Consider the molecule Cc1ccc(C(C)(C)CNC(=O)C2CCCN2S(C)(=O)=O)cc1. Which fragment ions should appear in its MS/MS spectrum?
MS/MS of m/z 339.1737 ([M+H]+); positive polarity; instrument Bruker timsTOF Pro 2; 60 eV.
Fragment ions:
(70.0658,66) C4H8N+
(77.0392,13) C6H5+
(78.9857,4) CH3O2S+
(79.0551,13) C6H7+
(91.0548,5) C7H7+
(103.0545,10)
(105.0705,100)
(119.0858,8) C9H11+
(148.0432,17) C5H10NO2S+
